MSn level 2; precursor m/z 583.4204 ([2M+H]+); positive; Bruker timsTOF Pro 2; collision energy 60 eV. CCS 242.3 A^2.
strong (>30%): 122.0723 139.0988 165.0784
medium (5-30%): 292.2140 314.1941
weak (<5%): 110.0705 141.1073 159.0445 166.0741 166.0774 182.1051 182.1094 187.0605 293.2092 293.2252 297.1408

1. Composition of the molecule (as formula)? C15H25N5O
2. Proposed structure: CC(C)CC1(CNC(=O)NCc2nnc3n2CCC3)CC1
